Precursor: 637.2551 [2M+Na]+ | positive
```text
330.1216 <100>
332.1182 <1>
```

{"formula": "C18H17N3O2", "instrument": "Bruker timsTOF Pro 2", "collision_energy": "40 eV", "ccs": "262.7"}
